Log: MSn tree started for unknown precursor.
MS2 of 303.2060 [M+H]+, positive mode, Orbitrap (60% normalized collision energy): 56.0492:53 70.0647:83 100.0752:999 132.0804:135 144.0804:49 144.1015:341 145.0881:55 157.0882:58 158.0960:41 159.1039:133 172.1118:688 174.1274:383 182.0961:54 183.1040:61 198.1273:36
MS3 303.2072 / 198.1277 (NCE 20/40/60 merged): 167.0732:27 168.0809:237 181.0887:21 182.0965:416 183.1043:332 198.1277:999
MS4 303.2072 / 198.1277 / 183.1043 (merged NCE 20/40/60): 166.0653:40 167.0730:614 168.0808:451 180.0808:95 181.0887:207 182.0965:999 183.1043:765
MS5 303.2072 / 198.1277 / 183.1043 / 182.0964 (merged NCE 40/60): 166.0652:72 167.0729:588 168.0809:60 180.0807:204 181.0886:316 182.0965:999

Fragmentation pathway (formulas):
C18H27N2O2+, minus C4H11NO2 gives C14H16N+, minus CH3 gives C13H13N+, minus H gives C13H12N+
{"formula": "C18H26N2O2", "smiles": "c1(C)c(C)n(CC(O)CN2CCOCC2)c2ccc(C)cc12"}
